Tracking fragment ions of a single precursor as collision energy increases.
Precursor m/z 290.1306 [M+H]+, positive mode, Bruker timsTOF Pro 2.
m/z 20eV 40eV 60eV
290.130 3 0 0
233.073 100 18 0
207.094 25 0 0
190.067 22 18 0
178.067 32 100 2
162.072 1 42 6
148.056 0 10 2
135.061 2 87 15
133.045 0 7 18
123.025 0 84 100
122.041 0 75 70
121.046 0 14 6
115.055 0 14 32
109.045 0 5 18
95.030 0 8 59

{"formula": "C15H16FN3O2", "smiles": "c1(-c2ccc(F)cc2)nc(CCNC(=O)NCC=C)co1", "name": "1-{2-[2-(4-fluorophenyl)-1,3-oxazol-4-yl]ethyl}-3-(prop-2-en-1-yl)urea"}
